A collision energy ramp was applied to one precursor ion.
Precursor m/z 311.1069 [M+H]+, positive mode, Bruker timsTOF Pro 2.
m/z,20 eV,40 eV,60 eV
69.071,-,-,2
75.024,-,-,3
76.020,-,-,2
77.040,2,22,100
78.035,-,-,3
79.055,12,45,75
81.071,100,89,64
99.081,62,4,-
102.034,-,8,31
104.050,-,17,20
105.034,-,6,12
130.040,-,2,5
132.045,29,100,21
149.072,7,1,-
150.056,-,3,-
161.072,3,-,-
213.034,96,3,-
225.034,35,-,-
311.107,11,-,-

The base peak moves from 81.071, C6H9+, at the lowest energy to 77.040, C6H5+, at the highest.
{"fragments": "225.034 C9H9N2O3S+, 213.034 C8H9N2O3S+, 132.045 C8H6NO+, 104.050 C7H6N+, 102.034 C7H4N+, 99.081 C6H11O+, 81.071 C6H9+, 79.055 C6H7+", "formula": "C14H18N2O4S", "smiles": "O=S(=O)(Cc1noc2ccccc12)NC1CCCOCC1"}
